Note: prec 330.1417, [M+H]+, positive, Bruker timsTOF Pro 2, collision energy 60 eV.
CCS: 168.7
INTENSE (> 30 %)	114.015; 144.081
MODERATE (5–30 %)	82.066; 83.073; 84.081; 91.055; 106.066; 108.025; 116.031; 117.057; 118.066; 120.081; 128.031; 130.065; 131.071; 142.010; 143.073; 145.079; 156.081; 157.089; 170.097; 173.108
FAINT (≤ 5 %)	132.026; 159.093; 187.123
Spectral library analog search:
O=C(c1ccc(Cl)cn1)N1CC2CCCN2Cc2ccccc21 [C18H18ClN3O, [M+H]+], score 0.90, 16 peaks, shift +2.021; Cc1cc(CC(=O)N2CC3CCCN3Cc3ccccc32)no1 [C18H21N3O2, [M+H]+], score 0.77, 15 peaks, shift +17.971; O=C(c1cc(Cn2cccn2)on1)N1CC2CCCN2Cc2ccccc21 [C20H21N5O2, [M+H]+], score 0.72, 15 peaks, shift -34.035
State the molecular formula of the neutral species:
C18H17F2N3O
Assigned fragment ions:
144.081 C10H10N+; 142.010 C6H2F2NO+; 130.065 C9H8N+; 118.066 C8H8N+; 114.015 C5H2F2N+
What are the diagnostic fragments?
91.055 = benzyl/tropylium
Give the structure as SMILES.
O=C(c1ncc(F)cc1F)N1CC2CCCN2Cc2ccccc21
Putative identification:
9-(3,5-difluoropyridine-2-carbonyl)-3,9-diazatricyclo[8.4.0.0,3,7]tetradeca-1(14),10,12-triene
